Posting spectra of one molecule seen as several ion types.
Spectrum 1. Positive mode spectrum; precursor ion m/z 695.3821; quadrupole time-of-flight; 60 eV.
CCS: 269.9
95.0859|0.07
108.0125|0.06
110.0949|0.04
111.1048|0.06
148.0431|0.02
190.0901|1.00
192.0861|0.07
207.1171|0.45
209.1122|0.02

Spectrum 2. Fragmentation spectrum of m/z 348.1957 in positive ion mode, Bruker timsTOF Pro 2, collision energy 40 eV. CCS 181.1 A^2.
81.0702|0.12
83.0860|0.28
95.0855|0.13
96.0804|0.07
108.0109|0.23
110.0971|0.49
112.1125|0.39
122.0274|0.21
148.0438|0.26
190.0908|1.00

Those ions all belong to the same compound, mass 347.1874 from 695.3821 as [2M+H]+; 347.1884 from 348.1957 as [M+H]+.
So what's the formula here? C15H29N3O4S
Base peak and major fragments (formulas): from the [2M+H]+ precursor, 190.0901 C8H16NO2S+; 111.1048 C7H13N+; 110.0949 C7H12N+; 108.0125 C2H6NO2S+; 95.0859 C7H11+
Predicted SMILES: CCC1CN(S(C)(=O)=O)CCC1NC(=O)NC1CCC(O)CC1
